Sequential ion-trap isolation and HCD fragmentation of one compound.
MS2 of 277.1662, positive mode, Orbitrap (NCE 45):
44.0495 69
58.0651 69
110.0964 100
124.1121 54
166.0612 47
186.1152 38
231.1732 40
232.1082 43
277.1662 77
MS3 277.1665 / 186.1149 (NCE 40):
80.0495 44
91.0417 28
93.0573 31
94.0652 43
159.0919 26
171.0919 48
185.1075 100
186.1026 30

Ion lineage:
C14H21N4O2+, minus C2H7N2O2 gives C12H14N2+
Ion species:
[M+H]+
What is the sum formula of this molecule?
C14H20N4O2
Give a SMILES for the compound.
Cc1nc(N2CC3CCN(C)CC3C2)ccc1[N+](=O)[O-]
